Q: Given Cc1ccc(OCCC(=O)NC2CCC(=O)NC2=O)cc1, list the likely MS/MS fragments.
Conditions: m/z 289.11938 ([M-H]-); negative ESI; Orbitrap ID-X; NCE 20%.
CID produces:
# peak_mz	relative abundance
107.04974	0.75
110.06059	0.03
138.05543	0.08
154.05043	0.02
181.06119	1.00
